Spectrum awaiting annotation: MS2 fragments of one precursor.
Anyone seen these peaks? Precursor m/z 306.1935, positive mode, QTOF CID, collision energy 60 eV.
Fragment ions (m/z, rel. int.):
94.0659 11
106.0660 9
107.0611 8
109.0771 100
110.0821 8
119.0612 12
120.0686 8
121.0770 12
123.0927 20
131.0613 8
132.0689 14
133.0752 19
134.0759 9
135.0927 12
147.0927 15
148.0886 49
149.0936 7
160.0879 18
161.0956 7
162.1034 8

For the [M+H]+ case the neutral comes to 306.1935 - 1.0073 = 305.1862 Da.
formula_candidates=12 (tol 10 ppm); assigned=C15H23N5O2; error=+3.4 ppm; rdbe=7
Fragment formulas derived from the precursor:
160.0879 C9H10N3+, loss of C6H14N2O2
148.0886 C8H10N3+, loss of C7H14N2O2
133.0752 C8H9N2+, loss of C7H15N3O2
123.0927 C7H11N2+, loss of C8H13N3O2
109.0771 C6H9N2+, loss of C9H15N3O2
Fragment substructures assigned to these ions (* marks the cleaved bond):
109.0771 *C(*)c1cnn(C)c1C
These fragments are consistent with (2R,3S)-2-(1,5-dimethyl-1H-pyrazol-4-yl)-N-{[5-(propan-2-yl)-1,3,4-oxadiazol-2-yl]methyl}oxolan-3-amine, C15H23N5O2 (Cc1c(C2OCCC2NCc2nnc(C(C)C)o2)cnn1C).
